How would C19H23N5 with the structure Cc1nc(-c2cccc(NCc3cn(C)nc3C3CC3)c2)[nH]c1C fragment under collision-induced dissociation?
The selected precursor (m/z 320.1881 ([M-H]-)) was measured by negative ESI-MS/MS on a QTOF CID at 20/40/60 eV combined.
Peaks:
(320.188 m/z, 100) C19H22N5-|(185.096 m/z, 81) C11H11N3-|(158.085 m/z, 22) C10H10N2-|(157.077 m/z, 7) C10H9N2-|(198.104 m/z, 4) C12H12N3-|(184.088 m/z, 3) C11H10N3-
CCS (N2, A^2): 186.7
